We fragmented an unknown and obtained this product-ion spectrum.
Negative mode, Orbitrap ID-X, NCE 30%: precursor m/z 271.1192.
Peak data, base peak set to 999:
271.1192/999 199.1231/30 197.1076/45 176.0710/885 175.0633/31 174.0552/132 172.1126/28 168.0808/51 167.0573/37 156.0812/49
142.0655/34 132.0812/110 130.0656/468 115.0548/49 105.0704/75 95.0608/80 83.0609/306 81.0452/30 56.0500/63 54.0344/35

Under [M-H]-, neutral M equals 271.1192 + 1.0073 = 272.1265 Da.
Against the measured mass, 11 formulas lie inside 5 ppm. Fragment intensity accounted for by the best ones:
C9H17ClN8 0.0 ppm, 48%
C14H16N4O2 -3.1 ppm, 99%
C6H18ClFN8O -4.2 ppm, 50%
C7H21FN6S2 +4.3 ppm, 45%
Going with C14H16N4O2 here - most fragments fit it, -3.1 ppm off, RDBE 9.
Here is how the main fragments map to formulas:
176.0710 C10H10NO2-, loss of C4H5N3
174.0552 C10H8NO2-, loss of C4H7N3
132.0812 C9H10N-, loss of C5H5N3O2
130.0656 C9H8N-, loss of C5H7N3O2
115.0548 C9H7-, loss of C5H8N4O2
105.0704 C8H9-, loss of C6H6N4O2
56.0500 C3H6N-, loss of C11H9N3O2
Parts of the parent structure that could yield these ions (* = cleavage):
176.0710 *N1Cc2ccccc2CC1C(=O)O
174.0552 *N1Cc2ccccc2CC1C(=O)O
132.0812 *C1Cc2ccccc2CN1*
130.0656 *C1Cc2ccccc2CN1*
Solution: 2-[(1-methyl-1H-1,2,3-triazol-4-yl)methyl]-1,2,3,4-tetrahydroisoquinoline-3-carboxylic acid (C14H16N4O2), SMILES c1ccc2c(c1)CC(C(=O)O)N(Cc1cn(C)nn1)C2.
